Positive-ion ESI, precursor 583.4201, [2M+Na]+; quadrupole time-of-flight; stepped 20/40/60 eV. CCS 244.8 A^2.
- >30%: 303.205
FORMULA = C16H28N2O2
GROUPS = amide, alcohol, tertiary amine, piperidine
SMILES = CN(C)C(=O)CC1(O)CCCN(CC2=CCCCC2)C1
